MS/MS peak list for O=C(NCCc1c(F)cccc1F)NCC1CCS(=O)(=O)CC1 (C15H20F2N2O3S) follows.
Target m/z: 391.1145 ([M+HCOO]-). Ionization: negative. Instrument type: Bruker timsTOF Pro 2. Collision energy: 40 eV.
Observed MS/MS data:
strong (>30%): 136.057 162.056 205.064
medium (5-30%): 63.963 134.039 205.070
weak (<5%): 162.986
